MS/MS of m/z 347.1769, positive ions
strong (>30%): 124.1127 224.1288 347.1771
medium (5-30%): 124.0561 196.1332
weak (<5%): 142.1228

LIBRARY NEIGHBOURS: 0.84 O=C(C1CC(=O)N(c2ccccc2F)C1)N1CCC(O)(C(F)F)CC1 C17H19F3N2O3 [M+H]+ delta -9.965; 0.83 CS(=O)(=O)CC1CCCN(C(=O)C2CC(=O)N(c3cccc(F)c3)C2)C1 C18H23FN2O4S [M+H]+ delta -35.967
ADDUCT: [M+H]+
FORMULA: C19H23FN2O3
GROUPS: amide, lactam, alcohol, benzene ring, piperidine, aryl fluoride
SMILES: O=C(C1CC(=O)N(c2ccc(F)cc2)C1)N1CCC(C2(O)CC2)CC1
INSTRUMENT: Bruker timsTOF Pro 2
COLLISION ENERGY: 20 eV
CCS: 187.2
